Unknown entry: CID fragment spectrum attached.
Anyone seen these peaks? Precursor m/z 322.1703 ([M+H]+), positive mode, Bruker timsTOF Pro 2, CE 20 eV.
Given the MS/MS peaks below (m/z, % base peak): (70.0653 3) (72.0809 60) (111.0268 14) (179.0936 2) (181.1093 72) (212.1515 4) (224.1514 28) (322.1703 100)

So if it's [M+H]+, the molecule itself is 322.1703 - 1.0073 = 321.1630 Da.
26 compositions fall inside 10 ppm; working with C15H23N5OS (+2.2 ppm; RDBE 7).
The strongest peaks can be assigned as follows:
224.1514 C10H18N5O+, loss of C5H6S
212.1515 C9H18N5O+, loss of C6H6S
181.1093 C8H13N4O+, loss of C7H11NS
111.0268 C6H7S+, loss of C9H17N5O
72.0809 C4H10N+, loss of C11H14N4OS
The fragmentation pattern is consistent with Cc1ccc(CN(C)C(=O)Nc2cnn(CCN(C)C)c2)s1, formula C15H23N5OS.
